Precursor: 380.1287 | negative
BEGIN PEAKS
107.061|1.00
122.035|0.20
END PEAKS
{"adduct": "[M+HCOO]-", "neutral_mass": "335.1304", "formula": "C16H21N3O3S", "fragments": "107.061 C6H7N2-", "smiles": "CCOc1ccc(S(=O)(=O)N2Cc3c[nH]nc3C(C)C2)cc1C", "instrument": "Bruker timsTOF Pro 2", "collision_energy": "60 eV", "ccs": "189.8"}
